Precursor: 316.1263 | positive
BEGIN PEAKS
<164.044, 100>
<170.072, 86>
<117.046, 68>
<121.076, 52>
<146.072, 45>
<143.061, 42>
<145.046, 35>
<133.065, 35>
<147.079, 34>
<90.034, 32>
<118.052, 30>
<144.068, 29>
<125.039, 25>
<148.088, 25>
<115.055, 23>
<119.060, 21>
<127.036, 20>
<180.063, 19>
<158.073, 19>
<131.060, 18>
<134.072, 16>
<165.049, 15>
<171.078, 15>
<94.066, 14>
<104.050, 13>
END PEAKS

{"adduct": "[M+H]+", "formula": "C17H15F2N3O", "precursor_ion": "C17H16F2N3O+", "fragments": "164.044 C10H6F2+; 147.079 C10H11O+; 133.065 C9H9O+; 121.076 C7H9N2+; 90.034 C6H4N+", "smiles": "Cc1ccnc(N2CC(O)CC2c2ccc(F)c(F)c2)c1C#N", "instrument": "Bruker timsTOF Pro 2", "collision_energy": "60 eV", "ccs": "170.9"}
